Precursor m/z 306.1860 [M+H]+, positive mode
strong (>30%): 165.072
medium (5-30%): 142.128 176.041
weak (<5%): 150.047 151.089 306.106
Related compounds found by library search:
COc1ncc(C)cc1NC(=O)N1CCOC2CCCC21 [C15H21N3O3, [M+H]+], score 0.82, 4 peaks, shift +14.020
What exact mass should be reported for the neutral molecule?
305.1791
MolecularFormula:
C18H24FNO2
Which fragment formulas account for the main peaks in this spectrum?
165.072 C10H10FO+
Annotation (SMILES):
Fc1ccc2c(c1)OCCCC2NC1CC2(CCOCC2)C1
Instrument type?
Bruker timsTOF Pro 2
CE:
20 eV
